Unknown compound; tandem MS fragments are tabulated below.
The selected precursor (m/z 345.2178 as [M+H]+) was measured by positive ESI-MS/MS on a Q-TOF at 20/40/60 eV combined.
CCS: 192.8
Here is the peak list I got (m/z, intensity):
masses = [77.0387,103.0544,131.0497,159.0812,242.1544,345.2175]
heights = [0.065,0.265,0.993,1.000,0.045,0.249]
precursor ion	C20H29N2O3+
diagnostic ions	77.0387 = phenyl
formula	C20H28N2O3
smiles	CCOC(=O)N(C)C1CCN(C(=O)c2ccc(C3CCC3)cc2)CC1
name	ethyl N-[1-(4-cyclobutylbenzoyl)piperidin-4-yl]-N-methylcarbamate
